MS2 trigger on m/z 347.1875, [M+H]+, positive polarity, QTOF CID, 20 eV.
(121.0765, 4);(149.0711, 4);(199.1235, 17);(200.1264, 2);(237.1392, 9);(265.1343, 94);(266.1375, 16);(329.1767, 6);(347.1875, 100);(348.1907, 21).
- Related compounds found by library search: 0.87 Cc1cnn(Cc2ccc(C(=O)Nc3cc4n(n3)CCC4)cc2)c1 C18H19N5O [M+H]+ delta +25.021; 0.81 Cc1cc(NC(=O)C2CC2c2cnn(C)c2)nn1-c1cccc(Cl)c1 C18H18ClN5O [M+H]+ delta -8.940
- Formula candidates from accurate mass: C10H25ClF2N8O (-1.6 ppm), C21H22N4O (+2.5 ppm), C13H26N6O3S (+4.4 ppm), C17H28ClFN2O2 (-6.1 ppm); 43 CHNOPSFCl formulas within 10 ppm
- Formula: C21H22N4O
- RDB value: 13
- Translate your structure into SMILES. Cn1cc(C2CC2C(=O)Nc2cc(CCc3ccccc3)ccn2)cn1
